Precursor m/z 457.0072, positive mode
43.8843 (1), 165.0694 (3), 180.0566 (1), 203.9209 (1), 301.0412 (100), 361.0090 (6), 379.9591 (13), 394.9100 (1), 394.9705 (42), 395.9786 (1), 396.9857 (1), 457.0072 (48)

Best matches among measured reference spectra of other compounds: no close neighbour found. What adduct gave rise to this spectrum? [M+H]+. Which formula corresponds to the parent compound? C17H15BrClFN4O3. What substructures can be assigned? amide; alcohol; aniline nitrogen; benzene ring; imidazole; aryl fluoride; aryl chloride. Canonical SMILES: Cn1cnc2c(F)c(Nc3ccc(Br)cc3Cl)c(C(=O)NOCCO)cc21. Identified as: Selumetinib. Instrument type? Orbitrap ID-X. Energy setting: 20% (normalized).
